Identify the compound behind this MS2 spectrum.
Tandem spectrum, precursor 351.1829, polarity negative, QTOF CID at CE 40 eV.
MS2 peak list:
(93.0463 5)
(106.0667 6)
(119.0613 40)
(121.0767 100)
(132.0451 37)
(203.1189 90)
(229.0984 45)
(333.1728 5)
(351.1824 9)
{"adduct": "[M-H]-", "formula": "C20H24N4O2", "name": "N-{5-[(cyclopropylmethyl)carbamoyl]-2-methylphenyl}-4H,5H,6H,7H-pyrazolo[1,5-a]pyridine-3-carboxamide", "smiles": "Cc1ccc(C(=O)NCC2CC2)cc1NC(=O)c1cnn2c1CCCC2"}
